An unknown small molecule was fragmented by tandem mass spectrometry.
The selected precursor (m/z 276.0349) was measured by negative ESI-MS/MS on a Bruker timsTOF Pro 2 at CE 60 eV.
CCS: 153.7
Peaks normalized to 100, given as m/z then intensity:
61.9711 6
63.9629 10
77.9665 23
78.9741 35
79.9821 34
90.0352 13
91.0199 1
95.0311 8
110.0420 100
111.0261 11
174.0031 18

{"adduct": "[M-H]-", "formula": "C10H12FNO5S", "smiles": "CC(O)(CNS(=O)(=O)c1ccc(F)cc1)C(=O)O"}
